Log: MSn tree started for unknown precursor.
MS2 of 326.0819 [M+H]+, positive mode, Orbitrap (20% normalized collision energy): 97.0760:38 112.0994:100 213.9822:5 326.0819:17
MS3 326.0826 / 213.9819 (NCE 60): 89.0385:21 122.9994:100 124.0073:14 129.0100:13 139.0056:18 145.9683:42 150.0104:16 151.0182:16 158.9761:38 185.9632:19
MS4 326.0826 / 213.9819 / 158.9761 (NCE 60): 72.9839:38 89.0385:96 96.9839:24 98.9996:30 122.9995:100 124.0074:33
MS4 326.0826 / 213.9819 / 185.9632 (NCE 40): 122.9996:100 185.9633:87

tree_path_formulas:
C15H18Cl2N3O+, minus C6H12N2 gives C9H6Cl2NO+, minus C2HNO gives C7H5Cl2+
C15H18Cl2N3O+, minus C6H12N2 gives C9H6Cl2NO+, minus CH2N gives C8H4Cl2O+
Composition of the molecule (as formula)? C15H17Cl2N3O
Structure, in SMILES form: COc1c(C(C#N)N2N=C(C)CC2(C)C)ccc(Cl)c1Cl
